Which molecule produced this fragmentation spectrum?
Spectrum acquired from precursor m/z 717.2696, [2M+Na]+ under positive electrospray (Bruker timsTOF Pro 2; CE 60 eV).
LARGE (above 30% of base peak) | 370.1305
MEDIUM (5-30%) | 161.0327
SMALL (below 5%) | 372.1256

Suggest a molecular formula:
C18H22ClN3O2
Structure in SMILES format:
Cc1ocnc1CNC(=O)N1CCC(C)(c2ccc(Cl)cc2)CC1
